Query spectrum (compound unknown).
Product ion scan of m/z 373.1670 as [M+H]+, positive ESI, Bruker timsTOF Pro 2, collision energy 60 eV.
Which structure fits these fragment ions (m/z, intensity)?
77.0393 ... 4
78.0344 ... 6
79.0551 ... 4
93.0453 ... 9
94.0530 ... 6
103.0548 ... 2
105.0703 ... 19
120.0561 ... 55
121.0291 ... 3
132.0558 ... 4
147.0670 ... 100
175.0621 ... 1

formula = C22H20N4O2
smiles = Cc1cccc(COc2ccccc2C(=O)NCc2nnc3ccccn23)c1
name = 2-[(3-methylphenyl)methoxy]-N-({[1,2,4]triazolo[4,3-a]pyridin-3-yl}methyl)benzamide
